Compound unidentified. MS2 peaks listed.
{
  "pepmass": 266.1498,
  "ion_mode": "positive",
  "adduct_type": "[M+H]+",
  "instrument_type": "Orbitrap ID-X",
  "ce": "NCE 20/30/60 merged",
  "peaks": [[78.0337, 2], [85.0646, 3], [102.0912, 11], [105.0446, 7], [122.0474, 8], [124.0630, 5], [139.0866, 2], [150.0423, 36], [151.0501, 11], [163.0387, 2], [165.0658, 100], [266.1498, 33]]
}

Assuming [M+H]+, what neutral mass results? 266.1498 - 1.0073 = 265.1425 Da.
Neutral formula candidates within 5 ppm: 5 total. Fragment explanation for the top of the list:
C13H19N3O3 -0.4 ppm, 100%
C8H20ClN7O +2.8 ppm, 8%
C7H20N7O2P +3.4 ppm, 65%
Taking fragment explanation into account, C13H19N3O3 ranks highest (-0.4 ppm; RDBE 6).
Top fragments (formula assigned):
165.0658 C8H9N2O2+, loss of C5H11NO
151.0501 C7H7N2O2+, loss of C6H13NO
150.0423 C7H6N2O2+, loss of C6H14NO
122.0474 C6H6N2O+, loss of C7H14NO2
102.0912 C5H12NO+, loss of C8H8N2O2
Substructure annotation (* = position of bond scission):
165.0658 *C(=O)Nc1ccc(OC)nc1C
102.0912 *NCC1CCCO1
Taken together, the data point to 1-(6-methoxy-2-methylpyridin-3-yl)-3-[(oxolan-2-yl)methyl]urea (C13H19N3O3; COc1ccc(NC(=O)NCC2CCCO2)c(C)n1).
